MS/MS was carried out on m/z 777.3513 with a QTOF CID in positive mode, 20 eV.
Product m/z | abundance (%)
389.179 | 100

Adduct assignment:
[2M+H]+
Molecular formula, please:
C20H22F2N4O2
Fragment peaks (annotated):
389.179 C20H23F2N4O2+
